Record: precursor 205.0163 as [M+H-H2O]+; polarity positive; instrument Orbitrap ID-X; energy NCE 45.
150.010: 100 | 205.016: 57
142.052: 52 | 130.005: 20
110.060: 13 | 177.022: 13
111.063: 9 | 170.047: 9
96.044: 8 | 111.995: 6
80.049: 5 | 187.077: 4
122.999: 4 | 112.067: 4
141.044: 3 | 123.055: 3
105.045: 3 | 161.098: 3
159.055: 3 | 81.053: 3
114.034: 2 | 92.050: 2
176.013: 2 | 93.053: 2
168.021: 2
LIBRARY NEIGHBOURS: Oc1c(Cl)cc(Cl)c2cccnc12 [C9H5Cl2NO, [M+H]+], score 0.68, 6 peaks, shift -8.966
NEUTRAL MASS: 222.0196
CANDIDATE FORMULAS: C10H7ClN2O2 (-0.1 ppm), C5H4F2N4O4 (-2.1 ppm), C5H10ClF3N2S (-4.2 ppm); 10 CHNOPSFCl formulas within 5 ppm
FORMULA: C10H7ClN2O2
NEUTRAL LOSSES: CO (carbon monoxide) to 177.022; Cl (a chlorine radical) to 170.047
SMILES: O=C(O)c1cccn1-c1ncccc1Cl
